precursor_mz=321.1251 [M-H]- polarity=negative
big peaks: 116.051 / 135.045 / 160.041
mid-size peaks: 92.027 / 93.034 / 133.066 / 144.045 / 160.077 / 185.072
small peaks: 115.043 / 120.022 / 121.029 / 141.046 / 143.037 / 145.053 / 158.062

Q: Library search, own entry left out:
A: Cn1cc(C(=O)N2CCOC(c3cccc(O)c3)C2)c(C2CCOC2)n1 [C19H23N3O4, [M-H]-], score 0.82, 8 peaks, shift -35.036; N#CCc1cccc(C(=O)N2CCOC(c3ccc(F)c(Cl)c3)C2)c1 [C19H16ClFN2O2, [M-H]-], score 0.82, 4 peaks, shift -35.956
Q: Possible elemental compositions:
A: C19H18N2O3 (+2.0 ppm), C13H19N6O2P (+5.2 ppm), C15H24ClFO4 (-7.3 ppm); 47 CHNOPSFCl formulas within 10 ppm
Q: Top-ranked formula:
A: C19H18N2O3
Q: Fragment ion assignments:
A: 185.072 C11H9N2O-, 160.077 C10H10NO-, 160.041 C9H6NO2-, 144.045 C9H6NO-, 135.045 C8H7O2-, 116.051 C8H6N-, 93.034 C6H5O-, 92.027 C6H4O-
Q: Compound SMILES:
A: O=C(c1cccc2cc[nH]c12)N1CCOC(c2cccc(O)c2)C1
Q: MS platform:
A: Bruker timsTOF Pro 2
Q: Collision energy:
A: 40 eV
Q: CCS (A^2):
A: 171.5
